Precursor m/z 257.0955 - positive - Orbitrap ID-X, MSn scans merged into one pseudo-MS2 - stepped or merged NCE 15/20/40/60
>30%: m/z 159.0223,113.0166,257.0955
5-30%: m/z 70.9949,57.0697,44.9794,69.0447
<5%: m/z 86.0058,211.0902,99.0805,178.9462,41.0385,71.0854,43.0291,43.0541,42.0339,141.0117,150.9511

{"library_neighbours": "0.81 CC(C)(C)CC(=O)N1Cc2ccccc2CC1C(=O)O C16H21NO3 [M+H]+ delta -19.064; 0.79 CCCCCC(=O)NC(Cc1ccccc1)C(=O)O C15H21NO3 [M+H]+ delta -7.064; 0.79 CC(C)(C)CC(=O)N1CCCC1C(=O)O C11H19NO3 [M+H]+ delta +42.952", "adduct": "[M+H]+", "neutral_mass": "256.0882", "candidate_formulas": "C11H16N2O3S (+0.2 ppm), C11H13F5O (-1.7 ppm), C14H12F4 (+2.8 ppm), C12H9FN6 (+3.7 ppm), C8H14F2N2O5 (+4.5 ppm); 13 CHNOPSFCl formulas within 5 ppm", "formula": "C11H16N2O3S", "diagnostic_ions": "57.0697 = butyl cation", "smiles": "C(C)(C)(C)CC(=O)Nc1nc(CC(=O)O)cs1"}
